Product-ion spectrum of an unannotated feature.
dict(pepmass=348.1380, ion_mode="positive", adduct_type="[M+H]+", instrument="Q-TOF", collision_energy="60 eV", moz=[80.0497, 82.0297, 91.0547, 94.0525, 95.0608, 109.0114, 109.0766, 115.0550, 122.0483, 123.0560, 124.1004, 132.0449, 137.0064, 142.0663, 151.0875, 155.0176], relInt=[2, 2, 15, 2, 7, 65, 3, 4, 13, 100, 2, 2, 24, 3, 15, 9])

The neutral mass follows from [M+H]+ as 348.1380 - 1.0073 = 347.1307 Da.
Formula: C17H21N3O3S, +1.0 ppm, RDBE 9 (one of 70 candidates at 10 ppm).
Interpreting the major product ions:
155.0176 C7H7O2S+, loss of C10H15N3O
151.0875 C8H11N2O+, loss of C9H11NO2S
137.0064 C7H5OS+, loss of C10H17N3O2
123.0560 C6H7N2O+, loss of C11H15NO2S
122.0483 C6H6N2O+, loss of C11H16NO2S
109.0114 C6H5S+, loss of C11H17N3O3
91.0547 C7H7+, loss of C10H15N3O3S; benzyl/tropylium
Correct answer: CCn1nc(C)c(C(=O)N2CCS(=O)(=O)c3ccccc3C2)c1C with formula C17H21N3O3S
